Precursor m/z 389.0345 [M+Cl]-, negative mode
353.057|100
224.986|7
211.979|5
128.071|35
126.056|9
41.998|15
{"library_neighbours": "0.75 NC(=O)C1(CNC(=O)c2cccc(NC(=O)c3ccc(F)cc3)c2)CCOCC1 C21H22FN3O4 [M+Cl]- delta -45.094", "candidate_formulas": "C15H16Cl2N4O2 (+0.2 ppm), C12H12FN6O4P (+2.6 ppm), C19H7FN6O (-4.1 ppm); 73 CHNOPSFCl formulas within 5 ppm", "formula": "C15H16Cl2N4O2", "fragments": "353.057 C15H15Cl2N4O2-, 211.979 C8H4Cl2N3-, 128.071 C6H10NO2-, 126.056 C6H8NO2-, 41.998 CNO-", "neutral_losses": "ClH (hydrogen chloride) to 353.057", "groups": "amide; benzene ring; aryl chloride", "smiles": "NC(=O)C1(CNc2cnc3cc(Cl)c(Cl)cc3n2)CCOCC1", "instrument": "Orbitrap ID-X, MSn scans merged into one pseudo-MS2", "collision_energy": "merged NCE 15/20/40/60"}
